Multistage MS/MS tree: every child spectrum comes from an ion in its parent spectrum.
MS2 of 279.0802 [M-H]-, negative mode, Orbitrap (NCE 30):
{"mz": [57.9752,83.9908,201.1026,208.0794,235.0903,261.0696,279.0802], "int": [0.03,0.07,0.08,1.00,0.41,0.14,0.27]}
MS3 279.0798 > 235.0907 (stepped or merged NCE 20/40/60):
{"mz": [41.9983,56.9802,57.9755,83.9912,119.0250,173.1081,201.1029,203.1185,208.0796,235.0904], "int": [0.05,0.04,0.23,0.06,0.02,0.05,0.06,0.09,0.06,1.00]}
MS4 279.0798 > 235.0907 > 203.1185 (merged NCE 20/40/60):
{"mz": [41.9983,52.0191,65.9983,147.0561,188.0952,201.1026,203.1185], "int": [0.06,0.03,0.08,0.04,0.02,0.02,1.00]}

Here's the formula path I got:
C13H15N2O3S- -(CO2)-> C12H15N2OS- -(S)-> C12H15N2O-
formula: C13H16N2O3S
smiles: O=C(O)C1CC2CCCCC2N1C(=O)c1cscn1
